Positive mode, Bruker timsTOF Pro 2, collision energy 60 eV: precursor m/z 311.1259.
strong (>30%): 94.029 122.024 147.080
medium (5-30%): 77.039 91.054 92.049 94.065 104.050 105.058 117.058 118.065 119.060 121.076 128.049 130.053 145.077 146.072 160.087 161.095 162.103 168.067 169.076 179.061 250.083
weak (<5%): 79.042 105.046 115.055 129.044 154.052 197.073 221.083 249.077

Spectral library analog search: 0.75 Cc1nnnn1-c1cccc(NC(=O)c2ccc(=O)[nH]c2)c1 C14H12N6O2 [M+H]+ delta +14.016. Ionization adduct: [M+H]+. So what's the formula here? C15H14N6O2. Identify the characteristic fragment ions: 77.039 = phenyl. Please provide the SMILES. Cc1ccc(NC(=O)c2cccnc2O)cc1-n1nnnc1C.
